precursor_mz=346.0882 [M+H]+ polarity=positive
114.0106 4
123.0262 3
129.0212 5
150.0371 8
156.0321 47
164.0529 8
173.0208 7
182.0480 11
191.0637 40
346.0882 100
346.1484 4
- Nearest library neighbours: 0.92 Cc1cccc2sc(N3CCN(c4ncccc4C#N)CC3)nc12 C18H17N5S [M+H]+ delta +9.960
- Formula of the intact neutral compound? C16H16ClN5S
- Give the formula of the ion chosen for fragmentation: C16H17ClN5S+
- Label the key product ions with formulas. 191.0637 C10H11N2S+, 182.0480 C8H9ClN3+, 156.0321 C6H7ClN3+
- Proper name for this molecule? 2-[4-(5-chloropyrimidin-2-yl)piperazin-1-yl]-4-methyl-1,3-benzothiazole
- Connectivity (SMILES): Cc1cccc2sc(N3CCN(c4ncc(Cl)cn4)CC3)nc12
- MS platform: Orbitrap ID-X
- Energy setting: NCE 20/45/60 merged
